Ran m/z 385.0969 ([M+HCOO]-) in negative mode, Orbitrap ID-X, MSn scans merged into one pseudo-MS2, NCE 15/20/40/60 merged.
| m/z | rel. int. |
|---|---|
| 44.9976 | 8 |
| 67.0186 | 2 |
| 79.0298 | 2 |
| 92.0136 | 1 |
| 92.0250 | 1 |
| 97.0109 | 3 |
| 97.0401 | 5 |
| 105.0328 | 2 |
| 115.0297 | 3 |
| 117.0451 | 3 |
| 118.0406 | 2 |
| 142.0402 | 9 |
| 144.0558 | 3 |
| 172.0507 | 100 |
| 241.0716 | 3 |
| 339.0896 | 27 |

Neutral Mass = 340.0994
Formula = C17H16N4O2S
Fragments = 339.0896 C17H15N4O2S-; 172.0507 C9H6N3O-; 142.0402 C8H4N3-
Smiles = Cc1csc(C(=O)NCCn2ccn3nc(-c4ccco4)cc23)c1
